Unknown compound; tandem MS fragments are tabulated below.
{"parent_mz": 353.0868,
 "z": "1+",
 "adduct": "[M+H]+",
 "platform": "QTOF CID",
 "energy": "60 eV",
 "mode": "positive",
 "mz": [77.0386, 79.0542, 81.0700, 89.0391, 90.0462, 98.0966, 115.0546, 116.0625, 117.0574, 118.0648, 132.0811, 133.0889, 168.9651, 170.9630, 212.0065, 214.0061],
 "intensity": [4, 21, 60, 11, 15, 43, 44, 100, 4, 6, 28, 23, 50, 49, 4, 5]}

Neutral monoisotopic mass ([M+H]+): 353.0868 - 1.0073 = 352.0795 Da
The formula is C16H21BrN2O2 (+2.5 ppm, RDBE 7).
How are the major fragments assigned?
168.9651 C7H6Br+, loss of C9H16N2O2
133.0889 C9H11N+, loss of C7H11BrNO2
132.0811 C9H10N+, loss of C7H12BrNO2
116.0625 C9H8+, loss of C7H14BrN2O2
115.0546 C9H7+, loss of C7H15BrN2O2
98.0966 C6H12N+, loss of C10H10BrNO2
81.0700 C6H9+, loss of C10H13BrN2O2
Substructures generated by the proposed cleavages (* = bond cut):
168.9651 *C(*)c1ccc(Br)cc1
133.0889 *NC1CC1c1ccc(*)cc1
132.0811 *NC1CC1c1ccc(*)cc1
116.0625 *c1ccc(C2CC2*)cc1
The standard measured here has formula C16H21BrN2O2 and structure N(C(=O)NC1CCCCC1O)C1CC1c1ccc(Br)cc1.
